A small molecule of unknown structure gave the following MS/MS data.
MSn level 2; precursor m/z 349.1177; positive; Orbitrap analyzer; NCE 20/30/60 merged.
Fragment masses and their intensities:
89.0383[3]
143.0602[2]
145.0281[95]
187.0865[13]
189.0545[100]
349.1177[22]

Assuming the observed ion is [M+H]+, M is 349.1177 - 1.0073 = 348.1104 Da.
At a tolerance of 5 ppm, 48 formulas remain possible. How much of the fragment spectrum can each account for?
C10H14F2N8O4 -0.5 ppm, 100%
C15H17ClN6O2 +0.8 ppm, 100%
C14H17N6O3P +1.3 ppm, 100%
C20H16N2O4 -1.7 ppm, 100%
C15H16F4N2O3 +2.1 ppm, 100%
Candidate C20H16N2O4 preferred (-1.7 ppm, RDBE 14); candidates such as C10H14F2N8O4 achieve the same coverage only with more heteroatom kinds.
Assign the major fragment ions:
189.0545 C11H9O3+, loss of C9H8N2O
187.0865 C11H11N2O+, loss of C9H6O3
145.0281 C9H5O2+, loss of C11H12N2O2
Interpreted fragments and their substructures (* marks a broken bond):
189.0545 *CCOC(=O)c1cc2ccccc2o1
187.0865 *CCn1c(C)nc2ccccc2c1=O
145.0281 *C(=O)c1cc2ccccc2o1
Everything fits Cc1nc2ccccc2c(=O)n1CCOC(=O)c1cc2ccccc2o1, a C20H16N2O4 molecule.
